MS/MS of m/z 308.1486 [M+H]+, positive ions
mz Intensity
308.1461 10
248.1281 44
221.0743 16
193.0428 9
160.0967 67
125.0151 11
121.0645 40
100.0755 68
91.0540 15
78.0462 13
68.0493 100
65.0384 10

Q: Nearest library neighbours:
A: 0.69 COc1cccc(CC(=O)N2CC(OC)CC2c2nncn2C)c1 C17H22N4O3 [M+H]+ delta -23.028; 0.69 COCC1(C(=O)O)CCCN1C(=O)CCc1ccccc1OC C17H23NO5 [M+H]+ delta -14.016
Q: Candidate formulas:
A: C11H22ClN5O3 (+0.7 ppm), C10H22N5O4P (+1.2 ppm), C16H21NO5 (-2.1 ppm), C7H20F3N7OS (+3.6 ppm); 11 CHNOPSFCl formulas within 5 ppm
Q: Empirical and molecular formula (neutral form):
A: C16H21NO5
Q: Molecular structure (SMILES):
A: COC(=O)C1CC(OC)CN1C(=O)Cc1cccc(OC)c1
Q: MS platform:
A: Orbitrap ID-X, MSn scans merged into one pseudo-MS2
Q: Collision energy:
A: stepped or merged NCE 20/30/40/60
